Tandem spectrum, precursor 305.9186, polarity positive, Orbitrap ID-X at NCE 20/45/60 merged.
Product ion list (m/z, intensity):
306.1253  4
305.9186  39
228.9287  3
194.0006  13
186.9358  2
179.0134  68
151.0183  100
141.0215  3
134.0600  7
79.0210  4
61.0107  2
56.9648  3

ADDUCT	[M+H]+
FORMULA	C9H5ClINO
RDBE	7
SMILES	Clc1cc(I)c(O)c2ncccc12
NAME	clioquinol
